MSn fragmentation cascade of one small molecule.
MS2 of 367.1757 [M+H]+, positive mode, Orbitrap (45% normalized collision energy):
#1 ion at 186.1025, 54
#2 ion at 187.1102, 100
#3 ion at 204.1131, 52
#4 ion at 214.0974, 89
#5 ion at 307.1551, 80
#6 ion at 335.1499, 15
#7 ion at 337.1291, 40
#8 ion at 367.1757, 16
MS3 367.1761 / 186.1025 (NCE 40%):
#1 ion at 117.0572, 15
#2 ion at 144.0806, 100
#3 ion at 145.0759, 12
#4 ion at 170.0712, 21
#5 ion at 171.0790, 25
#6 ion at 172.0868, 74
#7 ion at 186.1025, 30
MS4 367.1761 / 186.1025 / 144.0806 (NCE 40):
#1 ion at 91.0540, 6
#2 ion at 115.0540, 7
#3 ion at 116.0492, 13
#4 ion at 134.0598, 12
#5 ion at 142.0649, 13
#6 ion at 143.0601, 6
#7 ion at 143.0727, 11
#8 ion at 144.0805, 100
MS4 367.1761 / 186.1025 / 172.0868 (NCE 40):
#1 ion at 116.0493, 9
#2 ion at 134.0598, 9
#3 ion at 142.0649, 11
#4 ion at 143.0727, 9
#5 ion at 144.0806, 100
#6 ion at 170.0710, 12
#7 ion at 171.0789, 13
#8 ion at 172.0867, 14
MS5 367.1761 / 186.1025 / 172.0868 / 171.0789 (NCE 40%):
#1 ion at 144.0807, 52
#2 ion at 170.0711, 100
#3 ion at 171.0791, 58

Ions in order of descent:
C20H23N4O3+, minus C9H11NO3 gives C11H12N3+, minus CH2N2 gives C10H10N+
C20H23N4O3+, minus C9H11NO3 gives C11H12N3+, minus CH2 gives C10H10N3+, minus H gives C10H9N3+
Formula	C20H22N4O3
Smiles	COc1ccc(OC)c(NC(=O)c2c3c(nc4c2c(C)nn4C)CCC3)c1
